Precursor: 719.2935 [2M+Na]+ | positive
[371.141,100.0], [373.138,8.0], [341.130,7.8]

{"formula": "C18H24N2O3S", "smiles": "O=C(NC1CC1)C1CCCN(C(=O)CC2OCCc3ccsc32)C1", "instrument": "Bruker timsTOF Pro 2", "collision_energy": "40 eV", "ccs": "258.0"}
